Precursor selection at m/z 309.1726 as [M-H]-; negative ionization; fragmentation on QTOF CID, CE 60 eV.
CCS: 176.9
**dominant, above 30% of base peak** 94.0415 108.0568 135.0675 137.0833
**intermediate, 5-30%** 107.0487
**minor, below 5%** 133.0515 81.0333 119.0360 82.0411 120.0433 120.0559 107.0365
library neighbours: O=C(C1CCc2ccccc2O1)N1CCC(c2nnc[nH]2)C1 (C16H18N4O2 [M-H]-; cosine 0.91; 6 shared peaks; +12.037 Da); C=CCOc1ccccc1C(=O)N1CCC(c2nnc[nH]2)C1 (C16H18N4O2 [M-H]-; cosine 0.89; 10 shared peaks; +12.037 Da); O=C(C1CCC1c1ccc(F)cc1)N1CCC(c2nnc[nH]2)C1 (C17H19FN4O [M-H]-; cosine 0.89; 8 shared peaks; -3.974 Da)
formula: C18H22N4O
smiles: c1cccc(CCC2(C(=O)N3CCC(c4nnc[nH]4)C3)CC2)c1
